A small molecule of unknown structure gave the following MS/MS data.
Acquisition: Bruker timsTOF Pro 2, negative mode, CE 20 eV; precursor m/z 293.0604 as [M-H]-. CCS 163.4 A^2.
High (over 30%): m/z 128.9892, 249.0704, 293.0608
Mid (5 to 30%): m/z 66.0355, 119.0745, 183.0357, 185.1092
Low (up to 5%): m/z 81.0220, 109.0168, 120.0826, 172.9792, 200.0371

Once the [M-H]- adduct is accounted for, M = 293.0604 + 1.0073 = 294.0677 Da.
Candidate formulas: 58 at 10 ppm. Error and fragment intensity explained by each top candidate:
C13H14N2O4S +0.8 ppm, 100%
C12H12FN4O2P -1.7 ppm, 90%
C10H15FN2O5S -3.0 ppm, 100%
C10H12F2N2O6 +4.5 ppm, 90%
Result: C13H14N2O4S (+0.8 ppm, RDBE 8). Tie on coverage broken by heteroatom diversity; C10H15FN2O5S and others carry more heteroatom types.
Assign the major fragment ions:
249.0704 C12H13N2O2S-, loss of carbon dioxide (CO2)
183.0357 C8H9NO2S-, loss of C5H4NO2
128.9892 C4H3NO2S-, loss of C9H10NO2
119.0745 C8H9N-, loss of C5H4NO4S
66.0355 C4H4N-, loss of C9H9NO4S
Fragment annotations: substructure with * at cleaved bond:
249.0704 *c1cc(S(=O)(=O)Nc2ccc(C)c(C)c2)c[nH]1
183.0357 *S(=O)(=O)Nc1ccc(C)c(C)c1
128.9892 *c1cc(S(*)(=O)=O)c[nH]1
119.0745 *Nc1ccc(C)c(C)c1
The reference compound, Cc1ccc(NS(=O)(=O)c2c[nH]c(C(=O)O)c2)cc1C, has the formula C13H14N2O4S.
